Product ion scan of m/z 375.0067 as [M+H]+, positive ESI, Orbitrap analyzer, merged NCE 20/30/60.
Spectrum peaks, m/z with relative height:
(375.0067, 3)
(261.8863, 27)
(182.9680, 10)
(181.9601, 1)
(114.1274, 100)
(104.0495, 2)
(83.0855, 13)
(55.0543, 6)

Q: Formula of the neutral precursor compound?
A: C14H20Br2N2
Q: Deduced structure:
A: CN(Cc1cc(Br)cc(Br)c1N)C1CCCCC1
Q: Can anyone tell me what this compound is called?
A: bromhexine
